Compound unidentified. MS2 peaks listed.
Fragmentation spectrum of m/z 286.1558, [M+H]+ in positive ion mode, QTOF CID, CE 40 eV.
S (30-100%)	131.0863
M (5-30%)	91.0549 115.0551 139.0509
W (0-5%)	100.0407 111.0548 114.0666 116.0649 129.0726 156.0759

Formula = C16H19N3O2
Smiles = Cc1nnc(CCC(=O)NC2CCCc3ccccc32)o1
